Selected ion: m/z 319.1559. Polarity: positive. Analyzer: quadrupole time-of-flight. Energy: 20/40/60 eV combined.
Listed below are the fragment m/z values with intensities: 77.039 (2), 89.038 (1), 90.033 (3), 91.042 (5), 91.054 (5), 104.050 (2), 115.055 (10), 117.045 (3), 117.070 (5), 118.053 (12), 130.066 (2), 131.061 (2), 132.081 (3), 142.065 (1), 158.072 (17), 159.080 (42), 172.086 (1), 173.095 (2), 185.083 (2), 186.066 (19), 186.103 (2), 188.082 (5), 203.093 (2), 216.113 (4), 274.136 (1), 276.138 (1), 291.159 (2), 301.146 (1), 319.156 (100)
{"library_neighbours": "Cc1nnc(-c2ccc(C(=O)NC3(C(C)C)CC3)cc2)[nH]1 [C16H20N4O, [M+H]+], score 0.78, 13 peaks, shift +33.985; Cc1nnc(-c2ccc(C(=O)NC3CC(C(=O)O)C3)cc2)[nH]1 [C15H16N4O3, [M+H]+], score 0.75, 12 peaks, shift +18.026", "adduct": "[M+H]+", "formula": "C19H18N4O", "fragments": "188.082 C10H10N3O+, 186.066 C10H8N3O+, 158.072 C9H8N3+, 115.055 C9H7+, 91.054 C7H7+", "diagnostic_ions": "77.039 = phenyl", "smiles": "Cc1nnc(-c2ccc(C(=O)NC3(c4ccccc4)CC3)cc2)[nH]1"}
